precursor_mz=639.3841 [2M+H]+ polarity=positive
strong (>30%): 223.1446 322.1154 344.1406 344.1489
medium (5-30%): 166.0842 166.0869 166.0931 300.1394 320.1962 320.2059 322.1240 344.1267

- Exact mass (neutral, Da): 319.1896
- Chemical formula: C17H25N3O3
- What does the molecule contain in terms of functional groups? alcohol; urea; pyrrolidine
- What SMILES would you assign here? CCC(NC(=O)N1CC2CC3CC2C1C3O)c1c(C)noc1C
- Instrument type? Bruker timsTOF Pro 2
- Which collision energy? 40 eV
- CCS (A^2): 241.7
